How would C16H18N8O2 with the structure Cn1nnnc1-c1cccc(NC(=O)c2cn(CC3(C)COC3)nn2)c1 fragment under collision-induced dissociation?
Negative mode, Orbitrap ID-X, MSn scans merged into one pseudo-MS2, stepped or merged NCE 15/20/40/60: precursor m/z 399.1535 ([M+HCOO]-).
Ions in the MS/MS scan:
s (above 30% of base peak): 131.0488 / 155.0489 / 174.0784 / 198.0785 / 325.1418 / 353.1482
m (5-30%): 44.9978 / 104.0381 / 117.0458 / 141.0459 / 170.0358 / 197.0466
